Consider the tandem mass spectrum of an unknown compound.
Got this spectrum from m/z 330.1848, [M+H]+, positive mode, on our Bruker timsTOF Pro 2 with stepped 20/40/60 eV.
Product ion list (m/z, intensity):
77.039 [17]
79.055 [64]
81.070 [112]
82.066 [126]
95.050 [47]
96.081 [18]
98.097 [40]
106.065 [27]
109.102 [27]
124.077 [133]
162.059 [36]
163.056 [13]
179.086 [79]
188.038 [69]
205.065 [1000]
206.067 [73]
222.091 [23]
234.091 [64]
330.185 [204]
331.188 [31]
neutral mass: 329.1773
precursor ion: C15H28N3O3S+
formula: C15H27N3O3S
smiles: NS(=O)(=O)CC1CCN(C(=O)NCC2(C3CC3)CCC2)CC1
